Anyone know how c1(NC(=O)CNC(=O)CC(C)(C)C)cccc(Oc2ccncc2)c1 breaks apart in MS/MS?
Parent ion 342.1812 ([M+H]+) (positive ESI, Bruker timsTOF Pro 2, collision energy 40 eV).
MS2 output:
> 30 %: 187.0875 [C11H11N2O+] 244.1089 [C13H14N3O2+]
5–30 %: 99.0812 [C6H11O+] 199.0871 [C12H11N2O+]
≤ 5 %: 71.0858 [C5H11+] 197.0719 [C12H9N2O+]
Collision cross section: 196.2
